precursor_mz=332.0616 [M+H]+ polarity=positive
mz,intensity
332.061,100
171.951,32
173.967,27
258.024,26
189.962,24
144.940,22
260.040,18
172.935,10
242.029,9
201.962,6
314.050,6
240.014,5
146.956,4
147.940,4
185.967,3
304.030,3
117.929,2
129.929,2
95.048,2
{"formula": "C12H18BrN3O3", "rdbe": "5", "smiles": "c1(C(=O)OCC)ncc(Br)c(NCC(C)(C)CO)n1", "name": "ethyl 5-bromo-4-[(3-hydroxy-2,2-dimethylpropyl)amino]pyrimidine-2-carboxylate", "instrument": "Bruker timsTOF Pro 2", "collision_energy": "stepped 20/40/60 eV", "ccs": "166.6"}
